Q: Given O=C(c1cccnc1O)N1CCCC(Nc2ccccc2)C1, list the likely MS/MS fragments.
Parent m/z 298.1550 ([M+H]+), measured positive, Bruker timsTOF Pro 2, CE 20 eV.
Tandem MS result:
Strong (> 30 %) at m/z 205.097 [C11H13N2O2+],298.155 [C17H20N3O2+],151.050 [C7H7N2O2+],84.081 [C5H10N+].
Medium (5–30 %) at m/z 122.024 [C6H4NO2+],280.145 [C17H18N3O+],215.082.
Weak (≤ 5 %) at m/z 160.113 [C11H14N+],177.138 [C11H17N2+],139.050 [C6H7N2O2+].
